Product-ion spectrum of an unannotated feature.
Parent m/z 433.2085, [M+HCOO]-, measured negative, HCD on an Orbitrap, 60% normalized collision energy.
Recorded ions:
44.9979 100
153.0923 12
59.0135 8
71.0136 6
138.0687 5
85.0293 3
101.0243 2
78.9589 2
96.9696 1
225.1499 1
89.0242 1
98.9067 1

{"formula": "C19H32O8", "name": "Dihydroroseoside", "smiles": "CC(C=CC1(O)C(C)CC(=O)CC1(C)C)OC1OC(CO)C(O)C(O)C1O"}
